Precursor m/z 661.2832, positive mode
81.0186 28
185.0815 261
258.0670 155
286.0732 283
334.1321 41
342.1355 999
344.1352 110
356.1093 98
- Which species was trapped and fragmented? [2M+Na]+
- Which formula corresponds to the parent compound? C15H21N5OS
- Key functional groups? amide; thioether; benzene ring
- Identify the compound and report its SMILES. c1ccccc1CC(Sc1nnnn1C(C)(C)C)C(=O)NC
- MS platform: Bruker timsTOF Pro 2
- Which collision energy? 20/40/60 eV combined
- Collision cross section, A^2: 255.5
